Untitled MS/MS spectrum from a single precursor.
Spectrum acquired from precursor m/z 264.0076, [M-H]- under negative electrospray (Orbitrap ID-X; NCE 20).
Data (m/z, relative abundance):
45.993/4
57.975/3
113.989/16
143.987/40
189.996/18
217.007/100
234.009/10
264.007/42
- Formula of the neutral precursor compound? C10H7N3O4S
- Structure, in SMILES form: O=C(Nc1ncc([N+](=O)[O-])s1)c1ccccc1O
- Putative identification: Tizoxanide
